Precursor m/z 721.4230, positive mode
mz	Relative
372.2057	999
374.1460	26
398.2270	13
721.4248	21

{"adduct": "[2M+Na]+", "formula": "C19H28FN3O2", "instrument": "Bruker timsTOF Pro 2", "collision_energy": "20 eV", "ccs": "272.6"}
